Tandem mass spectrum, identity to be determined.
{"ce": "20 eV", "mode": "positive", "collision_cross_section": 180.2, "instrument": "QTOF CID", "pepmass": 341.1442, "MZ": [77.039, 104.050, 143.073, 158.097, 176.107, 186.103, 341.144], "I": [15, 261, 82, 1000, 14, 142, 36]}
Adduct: [M+H]+
Formula: C18H20N4OS
Smiles: C(CC(=O)NC(C)(C)c1cn(-c2ccccc2)nn1)c1ccsc1
